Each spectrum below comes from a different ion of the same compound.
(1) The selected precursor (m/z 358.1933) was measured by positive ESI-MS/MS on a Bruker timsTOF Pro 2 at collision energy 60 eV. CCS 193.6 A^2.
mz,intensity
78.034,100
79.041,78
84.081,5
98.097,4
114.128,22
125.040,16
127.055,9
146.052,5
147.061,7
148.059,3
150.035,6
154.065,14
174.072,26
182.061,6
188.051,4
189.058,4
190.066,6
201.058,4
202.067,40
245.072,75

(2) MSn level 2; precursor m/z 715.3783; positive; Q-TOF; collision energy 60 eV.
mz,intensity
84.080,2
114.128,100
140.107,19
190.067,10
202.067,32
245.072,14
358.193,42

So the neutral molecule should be 357.1860 from 358.1933 as [M+H]+; 357.1855 from 715.3783 as [2M+H]+.
What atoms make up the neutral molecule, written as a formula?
C20H24FN3O2
Exercise: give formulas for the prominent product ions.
from the [2M+H]+ precursor, 358.193 C20H25FN3O2+; 245.072 C13H10FN2O2+; 202.067 C12H9FNO+; 140.107 C8H14NO+; 114.128 C7H16N+
Assigned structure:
CC1CCCN(C(=O)NCc2ccc(Oc3cccnc3)c(F)c2)CC1
